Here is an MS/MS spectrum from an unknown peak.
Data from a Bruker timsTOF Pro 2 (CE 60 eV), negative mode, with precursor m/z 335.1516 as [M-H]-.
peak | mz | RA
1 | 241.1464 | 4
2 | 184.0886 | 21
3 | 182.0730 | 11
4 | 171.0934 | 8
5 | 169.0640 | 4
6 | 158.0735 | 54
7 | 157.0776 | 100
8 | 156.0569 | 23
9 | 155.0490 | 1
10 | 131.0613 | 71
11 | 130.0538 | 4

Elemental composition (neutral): C19H20N4O2. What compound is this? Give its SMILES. Cc1ccc2ncnc(NC3CCN(C(=O)c4ccco4)CC3)c2c1.
